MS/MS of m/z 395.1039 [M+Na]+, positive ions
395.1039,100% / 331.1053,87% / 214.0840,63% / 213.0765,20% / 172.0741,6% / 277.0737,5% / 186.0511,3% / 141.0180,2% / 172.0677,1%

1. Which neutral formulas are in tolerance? C19H20N2O4S (+0.8 ppm), C15H23ClF2O6 (-1.2 ppm), C16H19ClF2N4O2 (-4.8 ppm); 125 CHNOPSFCl formulas within 10 ppm
2. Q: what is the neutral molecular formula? C19H20N2O4S
3. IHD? 11
4. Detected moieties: amide, nitrile, benzene ring, furan
5. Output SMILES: CS(=O)C1(CNC(=O)c2ccc(COc3ccccc3C#N)o2)CCC1
6. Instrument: Bruker timsTOF Pro 2
7. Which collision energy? stepped 20/40/60 eV
8. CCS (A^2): 188.6
